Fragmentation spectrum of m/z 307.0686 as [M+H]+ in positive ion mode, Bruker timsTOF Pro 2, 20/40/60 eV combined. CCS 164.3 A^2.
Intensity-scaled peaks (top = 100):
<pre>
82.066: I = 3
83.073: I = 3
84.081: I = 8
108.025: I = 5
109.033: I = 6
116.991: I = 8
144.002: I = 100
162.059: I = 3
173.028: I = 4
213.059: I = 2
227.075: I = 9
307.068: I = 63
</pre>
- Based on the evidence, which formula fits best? C12H16ClFN2O2S
- Annotate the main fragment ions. 227.075 C11H13ClFN2+, 144.002 C6H4ClFN+, 84.081 C5H10N+
- Peaks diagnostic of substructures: 84.081 = tetrahydropyridinium (piperidine type)
- SMILES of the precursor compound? CS(=O)(=O)C1CCCN(Cc2c(Cl)ccnc2F)C1
- Name: 4-chloro-2-fluoro-3-[(3-methanesulfonylpiperidin-1-yl)methyl]pyridine
